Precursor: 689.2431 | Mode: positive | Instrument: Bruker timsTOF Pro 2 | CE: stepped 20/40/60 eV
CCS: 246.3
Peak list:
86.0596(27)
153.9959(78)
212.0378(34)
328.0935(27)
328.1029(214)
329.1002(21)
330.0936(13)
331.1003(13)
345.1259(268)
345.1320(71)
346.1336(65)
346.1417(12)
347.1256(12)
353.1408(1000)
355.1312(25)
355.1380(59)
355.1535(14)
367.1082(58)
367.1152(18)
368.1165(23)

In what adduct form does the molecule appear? [2M+H]+
Identify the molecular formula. C18H20N2O3S
Suggested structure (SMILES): Cc1ccccc1C1CN(C(=O)c2cc(C(N)=O)cs2)C(C)CO1
